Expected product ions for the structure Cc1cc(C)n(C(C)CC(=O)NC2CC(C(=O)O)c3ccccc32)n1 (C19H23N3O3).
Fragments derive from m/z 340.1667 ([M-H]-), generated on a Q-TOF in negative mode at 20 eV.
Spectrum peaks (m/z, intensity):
- intense [>30%]: 296.1777
- moderate [5-30%]: 340.1681,180.1145,95.0622
- faint [<5%]: 200.1081,115.0548
